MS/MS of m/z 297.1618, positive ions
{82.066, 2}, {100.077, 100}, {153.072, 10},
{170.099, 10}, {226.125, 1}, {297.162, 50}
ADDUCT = [M+H]+
CANDIDATE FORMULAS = C8H21FN8OS (+0.7 ppm), C15H21FN2O3 (+3.0 ppm), C13H23F3N2S (+3.8 ppm), C11H20N8S (+4.6 ppm), C12H25FN2O3S (-8.3 ppm); 25 CHNOPSFCl formulas within 10 ppm
FORMULA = C15H21FN2O3
FRAGMENTS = 170.099 C9H13FNO+, 153.072 C9H10FO+, 100.077 C5H10NO+
SMILES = COc1ccc(CCNC(=O)C2NCCOC2C)cc1F
INSTRUMENT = Bruker timsTOF Pro 2
COLLISION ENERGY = 20 eV
CCS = 161.2
